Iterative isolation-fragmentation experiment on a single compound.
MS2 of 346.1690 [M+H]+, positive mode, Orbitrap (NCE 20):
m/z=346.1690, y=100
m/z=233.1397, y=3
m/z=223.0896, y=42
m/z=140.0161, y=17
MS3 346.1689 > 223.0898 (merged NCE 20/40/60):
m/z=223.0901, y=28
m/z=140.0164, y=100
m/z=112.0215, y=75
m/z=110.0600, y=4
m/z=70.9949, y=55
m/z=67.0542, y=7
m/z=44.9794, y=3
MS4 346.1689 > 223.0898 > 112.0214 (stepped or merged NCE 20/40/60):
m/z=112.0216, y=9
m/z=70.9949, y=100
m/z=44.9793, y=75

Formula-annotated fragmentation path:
C17H24N5OS+ -(C6H9N3)-> C11H15N2OS+ -(C6H9NO)-> C5H6NS+
{"formula": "C17H23N5OS", "smiles": "Cc1cnc(N(C)C2CCCN(C(=O)c3sc(C)nc3C)C2)nc1"}
